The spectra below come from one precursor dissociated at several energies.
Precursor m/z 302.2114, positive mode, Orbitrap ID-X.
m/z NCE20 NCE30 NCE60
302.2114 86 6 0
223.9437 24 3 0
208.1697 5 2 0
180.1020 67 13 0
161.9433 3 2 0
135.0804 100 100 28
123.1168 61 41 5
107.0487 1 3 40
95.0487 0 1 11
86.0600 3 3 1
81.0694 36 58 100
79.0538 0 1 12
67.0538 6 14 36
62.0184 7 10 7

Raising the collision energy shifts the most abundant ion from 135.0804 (C9H11O+) to 81.0694 (C6H9+).
Identify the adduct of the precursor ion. [M+H]+. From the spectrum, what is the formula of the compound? C19H27NO2. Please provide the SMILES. CCC(Oc1ccccc1)C(=O)NC(C)C1CC2CCC1C2.
